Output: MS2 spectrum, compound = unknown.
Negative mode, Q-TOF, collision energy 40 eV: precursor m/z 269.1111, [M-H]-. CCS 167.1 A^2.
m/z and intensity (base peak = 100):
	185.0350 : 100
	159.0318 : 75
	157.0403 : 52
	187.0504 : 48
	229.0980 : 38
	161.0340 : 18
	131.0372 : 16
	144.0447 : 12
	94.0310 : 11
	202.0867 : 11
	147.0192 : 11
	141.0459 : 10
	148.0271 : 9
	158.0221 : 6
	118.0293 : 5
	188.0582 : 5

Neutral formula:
C13H16F2N2O2
SMILES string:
CC(C)Oc1ccc(C(=O)NC2CC(F)(F)C2)cn1
Identify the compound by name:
N-(3,3-difluorocyclobutyl)-6-(propan-2-yloxy)pyridine-3-carboxamide
